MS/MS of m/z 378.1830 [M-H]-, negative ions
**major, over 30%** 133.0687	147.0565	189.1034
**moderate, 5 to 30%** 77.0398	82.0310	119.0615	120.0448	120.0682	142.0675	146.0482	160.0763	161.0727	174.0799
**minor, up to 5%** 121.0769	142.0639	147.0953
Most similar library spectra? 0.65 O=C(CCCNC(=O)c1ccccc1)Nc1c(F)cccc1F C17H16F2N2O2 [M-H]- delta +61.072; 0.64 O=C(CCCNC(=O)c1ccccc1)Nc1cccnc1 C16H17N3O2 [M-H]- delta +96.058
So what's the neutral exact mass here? 379.1896
What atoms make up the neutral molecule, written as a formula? C22H25N3O3
Formula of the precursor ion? C22H24N3O3-
Assign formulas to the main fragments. 189.1034 C11H13N2O-; 174.0799 C10H10N2O-; 161.0727 C9H9N2O-; 160.0763 C10H10NO-; 147.0565 C8H7N2O-; 146.0482 C8H6N2O-; 119.0615 C7H7N2-; 77.0398 C6H5-
The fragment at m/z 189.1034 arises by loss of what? C11H11NO2
SMILES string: Cc1cc(NC(=O)CCCNC(=O)c2ccccc2)ccc1N1CCCC1=O
Putative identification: N-[3-methyl-4-(2-oxopyrrolidin-1-yl)phenyl]-4-(phenylformamido)butanamide
MS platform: Bruker timsTOF Pro 2
Energy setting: 60 eV
Collision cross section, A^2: 199.8
